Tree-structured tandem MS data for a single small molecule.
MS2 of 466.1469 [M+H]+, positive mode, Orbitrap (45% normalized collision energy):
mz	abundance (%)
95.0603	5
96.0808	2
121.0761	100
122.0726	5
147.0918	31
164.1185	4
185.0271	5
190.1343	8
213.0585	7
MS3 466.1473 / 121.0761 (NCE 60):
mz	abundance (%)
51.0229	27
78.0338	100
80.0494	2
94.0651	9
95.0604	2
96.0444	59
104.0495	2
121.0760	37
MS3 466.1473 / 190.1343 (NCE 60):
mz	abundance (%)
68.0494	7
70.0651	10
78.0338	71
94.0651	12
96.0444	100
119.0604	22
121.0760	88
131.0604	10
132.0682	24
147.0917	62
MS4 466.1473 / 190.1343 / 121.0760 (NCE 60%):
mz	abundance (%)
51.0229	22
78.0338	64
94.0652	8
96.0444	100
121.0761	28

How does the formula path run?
C21H28N3O5S2+, minus C14H19NO5S2 gives C7H9N2+
C21H28N3O5S2+, minus C10H12O5S2 gives C11H16N3+, minus C4H7N gives C7H9N2+
Formula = C21H27N3O5S2
Smiles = C1CN(C2CS(=O)(=O)CC2S(=O)(=O)c2ccc(OCC)cc2)CCN1c1ccccn1
Name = (3R,4S)-3-[(4-ethoxyphenyl)sulfonyl]-4-[4-(2-pyridyl)piperazino]tetrahydro-1H-1lambda~6~-thiophene-1,1-dione
